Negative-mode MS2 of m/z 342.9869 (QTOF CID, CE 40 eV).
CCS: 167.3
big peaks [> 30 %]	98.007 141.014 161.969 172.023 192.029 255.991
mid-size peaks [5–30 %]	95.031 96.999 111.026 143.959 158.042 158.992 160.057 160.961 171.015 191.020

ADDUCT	[M-H]-
FORMULA	C12H9FN2O5S2
RDBE	9
GROUPS	carboxylic acid, amide, aniline nitrogen, sulfonamide, benzene ring, thiophene, aryl fluoride
SMILES	NC(=O)c1sccc1NS(=O)(=O)c1cc(F)cc(C(=O)O)c1
